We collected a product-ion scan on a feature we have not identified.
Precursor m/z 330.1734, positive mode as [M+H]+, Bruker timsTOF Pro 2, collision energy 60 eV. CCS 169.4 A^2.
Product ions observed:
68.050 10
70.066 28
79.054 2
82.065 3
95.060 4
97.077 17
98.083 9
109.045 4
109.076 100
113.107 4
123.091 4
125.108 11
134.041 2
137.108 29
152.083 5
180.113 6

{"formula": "C17H20FN5O", "smiles": "CCn1nc(C)c(CNC(=O)NCc2cc(C#N)ccc2F)c1C"}
